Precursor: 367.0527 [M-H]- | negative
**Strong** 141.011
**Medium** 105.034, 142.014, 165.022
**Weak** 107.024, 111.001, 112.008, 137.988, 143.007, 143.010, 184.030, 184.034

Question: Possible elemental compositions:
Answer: C16H17ClN2O4S (+0.6 ppm), C12H15F3N4O2S2 (+3.1 ppm), C14H16N4O4S2 (-3.6 ppm), C9H11F3N8O3S (-7.4 ppm); 174 CHNOPSFCl formulas within 10 ppm
Question: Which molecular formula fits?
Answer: C16H17ClN2O4S
Question: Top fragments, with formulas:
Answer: 141.011 C7H6ClO-, 105.034 C7H5O-
Question: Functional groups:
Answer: ester; amide; benzene ring; thiazole; aryl chloride
Question: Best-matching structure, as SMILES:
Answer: CCOC(=O)c1sc(NC(=O)COc2ccc(Cl)cc2C)nc1C
Question: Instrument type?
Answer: Bruker timsTOF Pro 2
Question: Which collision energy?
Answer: 60 eV
Question: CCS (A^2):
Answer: 192.8
